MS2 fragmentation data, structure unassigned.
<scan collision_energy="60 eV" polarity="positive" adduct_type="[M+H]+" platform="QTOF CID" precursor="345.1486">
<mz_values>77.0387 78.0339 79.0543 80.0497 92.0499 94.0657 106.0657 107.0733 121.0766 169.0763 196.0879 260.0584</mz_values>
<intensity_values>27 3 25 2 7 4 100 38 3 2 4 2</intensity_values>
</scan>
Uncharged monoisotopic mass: 344.1404. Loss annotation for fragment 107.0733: C11H13ClN3O. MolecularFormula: C18H21ClN4O. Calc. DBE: 10. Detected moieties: amide; aniline nitrogen; pyridine; piperidine; aryl chloride. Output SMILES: Cc1cncc(CNc2ncc(C(=O)N3CCCCC3)cc2Cl)c1.
